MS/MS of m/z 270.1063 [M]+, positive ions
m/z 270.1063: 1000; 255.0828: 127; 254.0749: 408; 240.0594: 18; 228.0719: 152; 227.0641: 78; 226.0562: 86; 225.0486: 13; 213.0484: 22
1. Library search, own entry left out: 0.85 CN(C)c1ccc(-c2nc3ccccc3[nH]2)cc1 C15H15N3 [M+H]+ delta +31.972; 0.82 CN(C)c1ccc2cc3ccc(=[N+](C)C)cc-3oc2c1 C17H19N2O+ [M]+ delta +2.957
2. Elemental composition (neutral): C15H16N3S+
3. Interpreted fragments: 255.0828 C14H13N3S+, 254.0749 C14H12N3S+, 228.0719 C13H12N2S+, 227.0641 C13H11N2S+, 226.0562 C13H10N2S+
4. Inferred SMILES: c12cc(=[N+](C)C)ccc-1nc1ccc(NC)cc1s2
5. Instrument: Orbitrap ID-X
6. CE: NCE 20/60 merged
